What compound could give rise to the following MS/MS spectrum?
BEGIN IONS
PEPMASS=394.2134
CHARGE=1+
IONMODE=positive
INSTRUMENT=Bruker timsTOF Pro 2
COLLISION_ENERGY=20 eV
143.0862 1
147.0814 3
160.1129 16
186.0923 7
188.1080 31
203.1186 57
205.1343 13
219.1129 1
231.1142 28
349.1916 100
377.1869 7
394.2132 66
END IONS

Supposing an [M+H]+ ion, M works out to 394.2134 - 1.0073 = 393.2061 Da.
Q: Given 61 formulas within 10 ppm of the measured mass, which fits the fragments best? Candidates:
C16H27N9OS +0.5 ppm, 100%
C20H28FN3O4 -0.7 ppm, 100%
C23H27N3O3 +2.2 ppm, 100%
C18H28ClN7O +4.4 ppm, 100%
C17H28N7O2P +4.9 ppm, 100%
Equal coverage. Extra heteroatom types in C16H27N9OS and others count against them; C23H27N3O3 stands (+2.2 ppm, RDBE 12).
Explaining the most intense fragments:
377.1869 C23H25N2O3+, loss of ammonia (H3N)
349.1916 C22H25N2O2+, loss of formamide (or NH3 + CO) (CH3NO)
231.1142 C13H15N2O2+, loss of C10H13NO
205.1343 C12H17N2O+, loss of C11H11NO2
203.1186 C12H15N2O+, loss of C11H13NO2
188.1080 C12H14NO+, loss of C11H14N2O2
186.0923 C12H12NO+, loss of C11H16N2O2
160.1129 C11H14N+, loss of C12H14N2O3
Output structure c12ccccc1OCCC2CNC(=O)N1CCC(C(N)=O)(c2ccccc2)CC1, formula C23H27N3O3.
